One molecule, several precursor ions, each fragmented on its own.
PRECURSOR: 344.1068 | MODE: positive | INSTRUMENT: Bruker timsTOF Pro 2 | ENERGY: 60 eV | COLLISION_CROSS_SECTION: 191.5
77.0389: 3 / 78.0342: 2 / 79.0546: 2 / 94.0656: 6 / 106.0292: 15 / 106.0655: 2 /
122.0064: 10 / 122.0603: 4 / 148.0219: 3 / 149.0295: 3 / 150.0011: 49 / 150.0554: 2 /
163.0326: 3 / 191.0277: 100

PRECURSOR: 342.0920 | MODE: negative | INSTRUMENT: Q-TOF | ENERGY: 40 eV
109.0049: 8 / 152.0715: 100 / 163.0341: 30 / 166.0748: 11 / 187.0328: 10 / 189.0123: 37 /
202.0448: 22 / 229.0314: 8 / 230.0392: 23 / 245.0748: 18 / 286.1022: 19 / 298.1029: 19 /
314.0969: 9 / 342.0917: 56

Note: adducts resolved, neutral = 343.0995 from 344.1068 as [M+H]+, 343.0993 from 342.0920 as [M-H]-.
Question: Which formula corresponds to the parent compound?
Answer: C17H17N3O3S
Question: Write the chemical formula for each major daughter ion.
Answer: from the [M-H]- precursor, 230.0392 C11H8N3OS-, 202.0448 C10H8N3S-, 189.0123 C9H5N2OS-, 163.0341 C8H7N2S-, 152.0715 C8H10NO2-
Question: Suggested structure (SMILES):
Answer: Cc1nc2ccc(NC(=O)c3coc(C4CCOCC4)n3)cc2s1
Question: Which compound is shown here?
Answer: N-(2-methyl-1,3-benzothiazol-6-yl)-2-(oxan-4-yl)-1,3-oxazole-4-carboxamide
